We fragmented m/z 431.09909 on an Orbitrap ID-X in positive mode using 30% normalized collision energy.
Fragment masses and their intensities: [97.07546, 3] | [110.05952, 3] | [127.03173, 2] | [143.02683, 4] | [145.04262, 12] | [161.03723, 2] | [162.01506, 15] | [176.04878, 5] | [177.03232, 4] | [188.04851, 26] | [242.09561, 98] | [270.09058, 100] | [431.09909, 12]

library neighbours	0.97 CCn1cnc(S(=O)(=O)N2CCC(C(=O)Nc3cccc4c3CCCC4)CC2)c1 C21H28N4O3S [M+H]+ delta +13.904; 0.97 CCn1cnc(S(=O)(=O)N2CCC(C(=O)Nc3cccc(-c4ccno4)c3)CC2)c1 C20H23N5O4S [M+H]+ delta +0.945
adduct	[M+H]+
formula	C15H22N6O3S3
rdbe	8
smiles	CCSc1nnc(NC(=O)C2CCN(S(=O)(=O)c3cn(CC)cn3)CC2)s1
name	1-[(1-ETHYL-1H-IMIDAZOL-4-YL)SULFONYL]-N-[5-(ETHYLSULFANYL)-1,3,4-THIADIAZOL-2-YL]PIPERIDINE-4-CARBOXAMIDE
